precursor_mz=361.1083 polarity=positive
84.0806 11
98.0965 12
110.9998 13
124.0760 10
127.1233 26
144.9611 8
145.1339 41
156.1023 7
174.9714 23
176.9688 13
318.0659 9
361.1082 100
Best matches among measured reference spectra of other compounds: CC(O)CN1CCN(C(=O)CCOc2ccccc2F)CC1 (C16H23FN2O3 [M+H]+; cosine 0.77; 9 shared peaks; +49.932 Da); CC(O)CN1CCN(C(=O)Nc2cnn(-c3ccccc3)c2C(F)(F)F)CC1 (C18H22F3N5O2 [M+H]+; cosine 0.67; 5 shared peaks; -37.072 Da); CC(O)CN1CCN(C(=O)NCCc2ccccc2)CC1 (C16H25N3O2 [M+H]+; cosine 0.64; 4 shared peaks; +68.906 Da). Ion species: [M+H]+. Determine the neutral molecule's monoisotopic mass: 360.1007. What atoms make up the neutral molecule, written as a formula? C16H22Cl2N2O3. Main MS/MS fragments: 174.9714 C7H5Cl2O+; 145.1339 C7H17N2O+; 127.1233 C7H15N2+; 110.9998 C6H4Cl+; 98.0965 C6H12N+. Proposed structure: CC(O)CN1CCN(C(=O)CCOc2ccc(Cl)cc2Cl)CC1. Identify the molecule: 3-(2,4-dichlorophenoxy)-1-{4-[(2R)-2-hydroxypropyl]piperazin-1-yl}propan-1-one. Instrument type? Bruker timsTOF Pro 2. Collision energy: stepped 20/40/60 eV. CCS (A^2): 181.2.
